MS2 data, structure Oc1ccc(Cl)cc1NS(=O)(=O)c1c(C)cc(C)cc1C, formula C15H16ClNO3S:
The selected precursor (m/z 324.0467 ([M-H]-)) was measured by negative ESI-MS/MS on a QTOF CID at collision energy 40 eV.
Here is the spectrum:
m/z | 119.087 | 183.049 | 63.964
intensity | 999 | 463 | 107
ion | C9H11- | C9H11O2S- | O2S-
Collision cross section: 169.2
